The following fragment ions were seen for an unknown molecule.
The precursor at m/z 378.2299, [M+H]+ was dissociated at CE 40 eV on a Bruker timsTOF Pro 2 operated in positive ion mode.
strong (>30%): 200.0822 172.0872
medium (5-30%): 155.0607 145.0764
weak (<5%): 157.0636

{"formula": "C22H27N5O", "smiles": "CCN(CC)Cc1ccc(NC(=O)c2cccc(Nc3cnn(C)c3)c2)cc1"}
